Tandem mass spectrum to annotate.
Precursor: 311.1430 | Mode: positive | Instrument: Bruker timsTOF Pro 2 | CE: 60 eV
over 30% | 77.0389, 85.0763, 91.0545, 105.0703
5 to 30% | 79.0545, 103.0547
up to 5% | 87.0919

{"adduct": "[M+H]+", "neutral_mass": "310.1351", "precursor_ion": "C15H23N2O3S+", "formula": "C15H22N2O3S", "smiles": "CCS(=O)(=O)N1CCN(C(=O)CCc2ccccc2)CC1"}
